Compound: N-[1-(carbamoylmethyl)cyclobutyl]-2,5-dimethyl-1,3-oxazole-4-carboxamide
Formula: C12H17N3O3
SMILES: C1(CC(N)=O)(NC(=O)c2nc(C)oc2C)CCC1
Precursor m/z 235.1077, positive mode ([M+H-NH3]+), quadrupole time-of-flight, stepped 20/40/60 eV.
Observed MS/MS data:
82.0297 13
95.0498 30
104.0706 6
124.0393 100
141.0670 6
142.0517 7
165.0661 9
177.1045 7
193.0972 62
